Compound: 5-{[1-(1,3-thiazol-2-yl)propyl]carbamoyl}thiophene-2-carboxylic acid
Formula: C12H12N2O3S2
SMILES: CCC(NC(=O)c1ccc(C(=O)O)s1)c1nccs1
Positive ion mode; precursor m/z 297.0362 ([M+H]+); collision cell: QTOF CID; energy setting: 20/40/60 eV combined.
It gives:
Abundant, over 30%: m/z 126.038
Less abundant, 5 to 30%: m/z 98.006, 110.990, 154.980, 297.037
Ion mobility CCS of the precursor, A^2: 166.3
